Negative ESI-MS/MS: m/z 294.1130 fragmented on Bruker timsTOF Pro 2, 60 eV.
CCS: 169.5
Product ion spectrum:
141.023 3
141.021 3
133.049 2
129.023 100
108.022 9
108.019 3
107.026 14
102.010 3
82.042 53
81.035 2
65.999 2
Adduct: [M-H]-
Formula: C13H18ClN5O
Precursor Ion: C13H17ClN5O-
Fragments: 141.023 C6H6ClN2-, 129.023 C5H6ClN2-, 107.026 C5H3N2O-, 82.042 C3H4N3-
Smiles: Cc1nn(CC(=O)Nc2ccnn2C(C)C)c(C)c1Cl
